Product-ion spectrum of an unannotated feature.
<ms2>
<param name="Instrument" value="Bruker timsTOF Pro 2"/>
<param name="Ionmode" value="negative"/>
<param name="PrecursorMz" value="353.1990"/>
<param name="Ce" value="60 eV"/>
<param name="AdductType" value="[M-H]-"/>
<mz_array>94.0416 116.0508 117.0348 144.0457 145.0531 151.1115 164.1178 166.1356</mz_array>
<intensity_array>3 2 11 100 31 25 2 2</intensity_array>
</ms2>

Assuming [M-H]-, subtracting the adduct gives 353.1990 + 1.0073 = 354.2063 Da for the neutral.
Mass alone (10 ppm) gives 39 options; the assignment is C20H26N4O2, error +2.0 ppm, RDBE 10.
Fragment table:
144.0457 C9H6NO-, loss of C11H19N3O
117.0348 C8H5O-, loss of C12H20N4O
94.0416 C4H4N3-, loss of C16H21NO2
Cleaved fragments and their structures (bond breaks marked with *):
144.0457 *c1c[nH]c2ccc(OC)cc12
94.0416 *Nc1cc(*)nn1C
The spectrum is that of 2-(5-methoxy-1H-indol-3-yl)-N-[1-methyl-3-(3-methylbutyl)-1H-pyrazol-5-yl]acetamide, C20H26N4O2, SMILES COc1ccc2[nH]cc(CC(=O)Nc3cc(CCC(C)C)nn3C)c2c1.
